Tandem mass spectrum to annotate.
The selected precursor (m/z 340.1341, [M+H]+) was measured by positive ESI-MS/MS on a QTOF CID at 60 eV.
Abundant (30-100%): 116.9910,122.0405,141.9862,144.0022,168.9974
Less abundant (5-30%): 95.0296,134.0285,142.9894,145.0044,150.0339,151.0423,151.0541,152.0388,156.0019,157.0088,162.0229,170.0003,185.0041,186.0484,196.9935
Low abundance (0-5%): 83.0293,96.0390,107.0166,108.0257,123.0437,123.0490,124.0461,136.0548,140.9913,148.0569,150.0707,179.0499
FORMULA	C15H19ClFN5O
SMILES	CC(C)N(C(=O)c1nnn(C(C)(C)C)n1)c1ccc(F)cc1Cl
